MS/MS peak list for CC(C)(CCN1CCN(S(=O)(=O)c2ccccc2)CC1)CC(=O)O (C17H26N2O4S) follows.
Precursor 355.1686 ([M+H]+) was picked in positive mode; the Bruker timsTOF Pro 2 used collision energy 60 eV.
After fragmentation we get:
strong (>30%): 99.0923
medium (5-30%): 70.0656 83.0860 85.0764 87.0809 112.1123 129.0913 172.1337
